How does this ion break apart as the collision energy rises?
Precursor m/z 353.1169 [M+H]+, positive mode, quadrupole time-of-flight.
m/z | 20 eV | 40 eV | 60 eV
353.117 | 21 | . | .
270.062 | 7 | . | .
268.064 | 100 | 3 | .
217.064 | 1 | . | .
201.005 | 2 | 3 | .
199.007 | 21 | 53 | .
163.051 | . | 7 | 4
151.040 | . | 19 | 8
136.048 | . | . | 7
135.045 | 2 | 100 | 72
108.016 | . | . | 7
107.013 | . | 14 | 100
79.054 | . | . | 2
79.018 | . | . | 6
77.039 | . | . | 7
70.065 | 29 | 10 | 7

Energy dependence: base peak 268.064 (C12H14NO4S+) at low CE -> 107.013 (C6H3O2+) at high CE.
Formula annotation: C16H20N2O5S
Proposed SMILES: C(=C)CNC(=O)C1CCCN1S(=O)(=O)c1ccc2c(c1)OCCO2
